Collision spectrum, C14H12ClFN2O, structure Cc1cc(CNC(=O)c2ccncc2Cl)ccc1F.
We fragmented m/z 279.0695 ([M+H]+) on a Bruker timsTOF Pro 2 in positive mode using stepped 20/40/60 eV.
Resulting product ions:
m/z;Abund
77.0386;11
78.0339;31
86.9999;2
97.0449;3
103.0543;9
109.0451;3
111.0608;5
113.0030;3
114.0109;95
123.0609;50
130.0057;3
138.0717;20
185.0640;3
243.0935;5
279.0699;100
